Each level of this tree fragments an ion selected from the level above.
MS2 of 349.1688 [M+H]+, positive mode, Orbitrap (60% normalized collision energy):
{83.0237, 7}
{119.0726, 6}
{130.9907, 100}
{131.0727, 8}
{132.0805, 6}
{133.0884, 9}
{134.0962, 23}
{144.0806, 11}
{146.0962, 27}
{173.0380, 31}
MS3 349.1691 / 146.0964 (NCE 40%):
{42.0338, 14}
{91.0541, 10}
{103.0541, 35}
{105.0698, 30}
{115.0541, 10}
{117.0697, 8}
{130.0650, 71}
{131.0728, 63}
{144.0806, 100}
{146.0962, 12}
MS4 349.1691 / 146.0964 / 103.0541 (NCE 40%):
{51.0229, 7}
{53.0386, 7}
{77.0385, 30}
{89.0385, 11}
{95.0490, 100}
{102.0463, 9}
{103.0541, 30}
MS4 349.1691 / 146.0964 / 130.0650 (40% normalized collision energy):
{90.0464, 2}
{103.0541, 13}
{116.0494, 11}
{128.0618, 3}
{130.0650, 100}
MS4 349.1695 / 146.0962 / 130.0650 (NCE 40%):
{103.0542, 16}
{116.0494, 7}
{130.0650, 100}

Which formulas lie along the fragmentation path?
C17H25N4O2S+, minus C7H13N3O2S gives C10H12N+, minus C2H5N gives C8H7+
C17H25N4O2S+, minus C7H13N3O2S gives C10H12N+, minus CH4 gives C9H8N+
C17H25N4O2S+, minus C7H13N3O2S gives C10H12N+, minus CH4 gives C9H8N+
Question: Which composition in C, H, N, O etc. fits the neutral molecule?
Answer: C17H24N4O2S
Question: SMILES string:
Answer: CC(C)n1cc(S(=O)(=O)N2CCN(C)CC2c2ccccc2)cn1
